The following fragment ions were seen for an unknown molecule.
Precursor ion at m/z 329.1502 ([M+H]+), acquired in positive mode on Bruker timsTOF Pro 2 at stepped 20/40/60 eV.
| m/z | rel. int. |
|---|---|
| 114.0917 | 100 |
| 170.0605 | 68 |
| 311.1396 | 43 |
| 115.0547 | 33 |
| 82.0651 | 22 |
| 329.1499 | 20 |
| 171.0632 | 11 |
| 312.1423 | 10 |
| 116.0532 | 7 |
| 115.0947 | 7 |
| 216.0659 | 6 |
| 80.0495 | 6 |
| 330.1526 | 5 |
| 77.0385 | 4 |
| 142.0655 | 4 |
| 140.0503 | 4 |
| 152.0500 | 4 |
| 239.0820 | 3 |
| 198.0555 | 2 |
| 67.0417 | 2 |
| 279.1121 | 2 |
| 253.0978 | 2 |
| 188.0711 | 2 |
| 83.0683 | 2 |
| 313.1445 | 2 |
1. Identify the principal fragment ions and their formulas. 311.1396 C18H19N2O3+; 170.0605 C11H8NO+; 114.0917 C6H12NO+
2. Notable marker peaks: 77.0385 = phenyl
3. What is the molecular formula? C18H20N2O4
4. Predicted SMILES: COC1CC(CO)N(C(=O)c2cc(Oc3ccccc3)ccn2)C1
